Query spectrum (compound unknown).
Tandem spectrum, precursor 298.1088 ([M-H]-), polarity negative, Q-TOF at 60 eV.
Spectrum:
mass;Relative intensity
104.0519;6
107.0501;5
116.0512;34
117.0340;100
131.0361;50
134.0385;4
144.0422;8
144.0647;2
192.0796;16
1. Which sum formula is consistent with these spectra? C17H17NO4
2. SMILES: OC(=O)c1ccc(CNC(=O)C(OC)c2ccccc2)cc1
